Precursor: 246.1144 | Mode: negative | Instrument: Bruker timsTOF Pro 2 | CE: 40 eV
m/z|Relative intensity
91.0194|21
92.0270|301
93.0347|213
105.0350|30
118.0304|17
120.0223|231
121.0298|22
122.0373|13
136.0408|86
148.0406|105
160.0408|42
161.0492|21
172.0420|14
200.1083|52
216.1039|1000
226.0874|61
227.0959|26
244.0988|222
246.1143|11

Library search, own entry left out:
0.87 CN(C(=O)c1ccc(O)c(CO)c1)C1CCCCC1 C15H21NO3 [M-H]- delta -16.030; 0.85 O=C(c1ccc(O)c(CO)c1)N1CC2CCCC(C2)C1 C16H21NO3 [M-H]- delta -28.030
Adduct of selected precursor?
[M-H]-
Formula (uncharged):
C14H17NO3
Key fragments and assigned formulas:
216.1039 C13H14NO2-, 148.0406 C8H6NO2-, 120.0223 C7H4O2-, 93.0347 C6H5O-, 92.0270 C6H4O-
Losses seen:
CH2O (formaldehyde) to 216.1039
Deduced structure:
C=C1CCN(C(=O)c2ccc(O)c(CO)c2)CC1
What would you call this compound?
2-(hydroxymethyl)-4-(4-methylidenepiperidine-1-carbonyl)phenol
